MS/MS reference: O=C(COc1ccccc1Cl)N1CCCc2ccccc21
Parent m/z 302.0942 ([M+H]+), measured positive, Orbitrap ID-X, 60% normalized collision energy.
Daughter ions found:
m/e:
117.0696 118.0648 132.0805 133.0883 146.0963 174.0913
Relative:
8 91 50 49 12 100
